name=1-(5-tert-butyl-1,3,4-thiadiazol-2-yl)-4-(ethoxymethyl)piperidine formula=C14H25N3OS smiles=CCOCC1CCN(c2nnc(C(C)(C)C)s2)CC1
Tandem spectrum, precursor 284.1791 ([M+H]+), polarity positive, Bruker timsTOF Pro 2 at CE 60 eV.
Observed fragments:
MZ         height     Ion
--------------------------------
84.986     100        C2HN2S+
114.012    78         C3H4N3S+
141.048    74         C6H9N2S+
79.054     62         C6H7+
154.043    60         C6H8N3S+
82.065     40         C5H8N+
268.148    38         C13H22N3OS+
170.074    37         C7H12N3S+
81.070     36         C6H9+
80.049     36         C5H6N+
94.065     33         C6H8N+
222.106    31         C11H16N3S+
77.039     29         C6H5+
125.017    29         C5H5N2S+
140.028    28         C5H6N3S+
96.081     28         C6H10N+
CCS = 171.3
